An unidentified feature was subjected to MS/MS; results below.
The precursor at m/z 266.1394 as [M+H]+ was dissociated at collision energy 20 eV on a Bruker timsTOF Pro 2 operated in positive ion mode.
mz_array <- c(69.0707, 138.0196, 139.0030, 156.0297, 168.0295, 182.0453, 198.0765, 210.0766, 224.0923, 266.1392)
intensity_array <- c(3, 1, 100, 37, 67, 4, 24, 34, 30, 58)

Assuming [M+H]+, what neutral mass results? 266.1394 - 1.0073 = 265.1321 Da.
Accurate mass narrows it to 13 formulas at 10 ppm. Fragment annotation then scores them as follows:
C7H16F5N5 -1.7 ppm, 0%
C15H15N5 -2.3 ppm, 0%
C14H19NO4 +2.7 ppm, 98%
C12H21F2NOS +3.5 ppm, 98%
Result: C14H19NO4 (+2.7 ppm, RDBE 6). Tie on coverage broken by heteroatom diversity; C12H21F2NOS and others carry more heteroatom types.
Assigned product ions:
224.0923 C11H14NO4+, loss of propene (C3H6)
210.0766 C10H12NO4+, loss of C4H8
168.0295 C7H6NO4+, loss of C7H14
156.0297 C6H6NO4+, loss of C8H14
139.0030 C6H3O4+, loss of C8H17N
Compound: 5-{[(2-methylcyclopropyl)methyl](propan-2-yl)carbamoyl}furan-3-carboxylic acid. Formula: C14H19NO4. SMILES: CC1CC1CN(C(=O)c1cc(C(=O)O)co1)C(C)C.
